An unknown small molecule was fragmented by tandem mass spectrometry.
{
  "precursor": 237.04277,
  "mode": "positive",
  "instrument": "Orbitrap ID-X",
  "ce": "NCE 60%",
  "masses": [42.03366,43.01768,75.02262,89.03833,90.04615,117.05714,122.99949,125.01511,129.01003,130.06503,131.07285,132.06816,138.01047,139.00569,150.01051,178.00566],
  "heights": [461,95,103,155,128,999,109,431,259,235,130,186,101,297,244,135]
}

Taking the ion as [M+H]+, the neutral mass is 237.04277 - 1.0073 = 236.0355 Da.
Q: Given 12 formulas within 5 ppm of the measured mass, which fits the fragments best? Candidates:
C6H6F2N4O4 -0.9 ppm, 73%
C11H9ClN2O2 +1.0 ppm, 100%
C10H9N2O3P +1.8 ppm, 100%
C7H10FN2O4P -3.1 ppm, 86%
C9H5FN4O3 +3.9 ppm, 64%
C11H9ClN2O2 or C10H9N2O3P? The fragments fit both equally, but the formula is C11H9ClN2O2 (+1.0 ppm, RDBE 8).
Peak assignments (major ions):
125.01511 C7H6Cl+, loss of C4H4N2O2; chlorobenzyl
75.02262 C6H3+, loss of C5H7ClN2O2
Likely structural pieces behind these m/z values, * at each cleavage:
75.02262 *c1ccc(*)cc1
Annotation: Cc1nn(-c2ccc(Cl)cc2)cc1C(=O)O, C11H9ClN2O2
